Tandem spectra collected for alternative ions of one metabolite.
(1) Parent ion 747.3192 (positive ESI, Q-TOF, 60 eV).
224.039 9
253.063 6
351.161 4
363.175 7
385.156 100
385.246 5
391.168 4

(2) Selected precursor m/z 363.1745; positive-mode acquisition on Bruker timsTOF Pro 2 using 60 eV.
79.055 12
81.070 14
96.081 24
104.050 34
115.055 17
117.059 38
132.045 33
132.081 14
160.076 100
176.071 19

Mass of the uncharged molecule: 362.1650 from 747.3192 as [2M+Na]+, 362.1672 from 363.1745 as [M+H]+.
formula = C19H26N2O3S
fragments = from the [2M+Na]+ precursor, 385.156 C19H26N2NaO3S+; 253.063 C11H13N2O3S+
smiles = O=C1CCCN1c1ccc(S(=O)(=O)N2CCCC3CCCCC32)cc1
